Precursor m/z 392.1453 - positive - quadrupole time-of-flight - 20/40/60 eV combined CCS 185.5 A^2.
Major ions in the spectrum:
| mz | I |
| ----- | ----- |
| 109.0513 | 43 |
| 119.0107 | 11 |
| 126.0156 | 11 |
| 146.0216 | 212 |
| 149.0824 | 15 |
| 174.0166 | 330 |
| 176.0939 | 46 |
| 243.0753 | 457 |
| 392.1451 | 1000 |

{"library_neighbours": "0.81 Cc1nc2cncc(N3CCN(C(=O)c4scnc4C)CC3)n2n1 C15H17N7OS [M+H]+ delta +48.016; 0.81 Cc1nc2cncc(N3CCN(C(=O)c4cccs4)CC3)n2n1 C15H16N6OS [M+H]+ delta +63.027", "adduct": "[M+H]+", "formula": "C17H16F3N7O", "smiles": "Cc1cc(N2CCN(C(=O)c3ccncc3C(F)(F)F)CC2)n2ncnc2n1"}
